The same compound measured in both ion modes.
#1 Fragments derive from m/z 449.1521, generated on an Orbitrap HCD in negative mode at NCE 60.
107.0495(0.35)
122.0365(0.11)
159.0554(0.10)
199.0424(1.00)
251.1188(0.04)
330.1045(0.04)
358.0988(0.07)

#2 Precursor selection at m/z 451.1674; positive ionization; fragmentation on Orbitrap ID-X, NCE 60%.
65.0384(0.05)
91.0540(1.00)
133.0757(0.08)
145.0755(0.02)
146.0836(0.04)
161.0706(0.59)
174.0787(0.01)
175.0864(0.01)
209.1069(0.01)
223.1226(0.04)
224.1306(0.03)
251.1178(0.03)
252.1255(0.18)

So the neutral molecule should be 450.1594 from 449.1521 as [M-H]-; 450.1601 from 451.1674 as [M+H]+.
Q: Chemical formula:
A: C25H26N2O4S
Q: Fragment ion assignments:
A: from the [M+H]+ precursor, 223.1226 C15H15N2+, 161.0706 C9H9N2O+, 146.0836 C9H10N2+, 133.0757 C8H9N2+, 91.0540 C7H7+
Q: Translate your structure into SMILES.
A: CCOc1ccc(C)cc1S(=O)(=O)Nc1ccc2c(c1)CCC(=O)N2Cc1ccccc1
